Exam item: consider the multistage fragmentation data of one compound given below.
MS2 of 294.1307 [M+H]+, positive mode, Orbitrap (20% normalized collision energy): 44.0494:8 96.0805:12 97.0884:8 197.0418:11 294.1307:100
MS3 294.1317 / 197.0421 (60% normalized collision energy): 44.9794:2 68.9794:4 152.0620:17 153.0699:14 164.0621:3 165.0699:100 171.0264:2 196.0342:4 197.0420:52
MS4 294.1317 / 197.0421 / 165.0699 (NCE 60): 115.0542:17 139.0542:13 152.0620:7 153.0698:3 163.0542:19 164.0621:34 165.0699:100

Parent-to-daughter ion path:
C19H20NS+, minus C6H11N gives C13H9S+, minus S gives C13H9+
Formula	C19H19NS
Smiles	CN1CCC(=C2c3ccccc3Sc3ccccc32)CC1
Name	pimethixene
